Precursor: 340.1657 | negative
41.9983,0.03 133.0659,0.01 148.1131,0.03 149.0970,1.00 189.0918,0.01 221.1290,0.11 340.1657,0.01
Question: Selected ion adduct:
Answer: [M-H]-
Question: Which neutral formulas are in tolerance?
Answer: C14H23F4N3O2 (+1.0 ppm), C9H21F2N9O3 (-1.7 ppm), C19H26ClF2N (+2.3 ppm), C19H23N3O3 (-2.8 ppm), C13H28ClN3O5 (+3.6 ppm); 19 CHNOPSFCl formulas within 5 ppm
Question: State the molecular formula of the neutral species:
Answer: C19H23N3O3
Question: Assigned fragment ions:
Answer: 221.1290 C12H17N2O2-; 149.0970 C10H13O-
Question: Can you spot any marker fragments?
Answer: 41.9983 = cyanate
Question: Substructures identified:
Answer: amide; urea; benzene ring
Question: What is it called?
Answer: 2-[(2-isopropyl-5-methylphenoxy)acetyl]-N-phenylhydrazinecarboxamide
Question: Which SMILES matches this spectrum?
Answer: N(NC(=O)COc1cc(C)ccc1C(C)C)C(=O)Nc1ccccc1
Question: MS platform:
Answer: Orbitrap ID-X, MSn scans merged into one pseudo-MS2
Question: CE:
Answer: stepped or merged NCE 20/30/40/60
